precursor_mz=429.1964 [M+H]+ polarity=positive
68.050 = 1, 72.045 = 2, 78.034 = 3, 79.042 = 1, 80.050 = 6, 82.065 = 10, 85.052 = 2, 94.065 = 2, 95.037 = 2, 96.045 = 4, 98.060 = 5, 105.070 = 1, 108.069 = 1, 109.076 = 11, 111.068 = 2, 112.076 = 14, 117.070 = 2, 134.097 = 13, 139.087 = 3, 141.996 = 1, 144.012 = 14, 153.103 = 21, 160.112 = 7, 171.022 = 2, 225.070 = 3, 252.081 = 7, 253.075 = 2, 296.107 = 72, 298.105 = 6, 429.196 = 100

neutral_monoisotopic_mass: 428.1882
Best-fit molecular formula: C22H28N4O3S
Formula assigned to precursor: C22H29N4O3S+
Major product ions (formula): 153.103 C8H13N2O+, 144.012 C5H6NO2S+, 134.097 C9H12N+, 112.076 C6H10NO+, 109.076 C6H9N2+
Proposed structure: O=C(NCCN1CCc2ccccc2C1)C1CCN(S(=O)(=O)c2cccnc2)CC1
Give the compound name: 1-(pyridine-3-sulfonyl)-N-[2-(1,2,3,4-tetrahydroisoquinolin-2-yl)ethyl]piperidine-4-carboxamide
Instrument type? Bruker timsTOF Pro 2
Energy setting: stepped 20/40/60 eV
CCS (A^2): 195.7
